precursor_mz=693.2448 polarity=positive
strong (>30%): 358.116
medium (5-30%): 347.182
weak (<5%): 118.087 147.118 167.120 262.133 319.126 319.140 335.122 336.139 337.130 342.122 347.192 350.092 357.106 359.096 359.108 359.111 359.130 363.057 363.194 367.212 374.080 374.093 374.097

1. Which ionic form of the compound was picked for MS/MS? [2M+Na]+
2. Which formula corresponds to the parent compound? C19H17N3O3
3. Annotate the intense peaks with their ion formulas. 358.116 C19H17N3NaO3+
4. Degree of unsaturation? 13
5. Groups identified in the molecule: amide; benzene ring; pyrimidine
6. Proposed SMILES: CN(Cc1nc2ccccc2c(=O)[nH]1)C(=O)c1ccc2c(c1)COC2
7. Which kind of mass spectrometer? Bruker timsTOF Pro 2
8. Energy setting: 20/40/60 eV combined
9. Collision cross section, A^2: 256.1
